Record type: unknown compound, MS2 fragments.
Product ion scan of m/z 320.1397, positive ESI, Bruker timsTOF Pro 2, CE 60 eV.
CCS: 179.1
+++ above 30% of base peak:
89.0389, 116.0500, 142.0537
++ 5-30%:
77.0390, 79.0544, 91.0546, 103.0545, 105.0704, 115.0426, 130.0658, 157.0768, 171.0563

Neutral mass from [M+H]+: 320.1397 - 1.0073 = 319.1324 Da.
Of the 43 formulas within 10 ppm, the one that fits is C19H17N3O2 (+1.1 ppm, RDBE 13).
Explained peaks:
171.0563 C10H7N2O+, loss of C9H11NO
142.0537 C9H6N2+, loss of C10H12NO2
116.0500 C8H6N+, loss of C11H12N2O2
89.0389 C7H5+, loss of C12H13N3O2
77.0390 C6H5+, loss of C13H13N3O2; phenyl
For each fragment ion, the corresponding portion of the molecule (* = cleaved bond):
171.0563 *c1nn(-c2ccccc2)ccc1=O
77.0390 *c1ccccc1
The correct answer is N-(2,5-dimethylphenyl)-4-oxo-1-phenyl-1,4-dihydropyridazine-3-carboxamide, C19H17N3O2, SMILES Cc1ccc(C)c(NC(=O)c2nn(-c3ccccc3)ccc2=O)c1.
